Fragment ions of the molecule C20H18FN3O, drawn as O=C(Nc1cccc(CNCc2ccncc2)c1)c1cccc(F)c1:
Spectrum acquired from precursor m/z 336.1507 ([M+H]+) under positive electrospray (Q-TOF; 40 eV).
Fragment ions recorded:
strong (>30%): 132.045 [C8H6NO+] 228.083 [C14H11FNO+]
medium (5-30%): 123.024 [C7H4FO+] 80.050 [C5H6N+] 210.071 [C14H9FN+] 227.074 [C14H10FNO+]
Ion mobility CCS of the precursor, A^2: 177.4
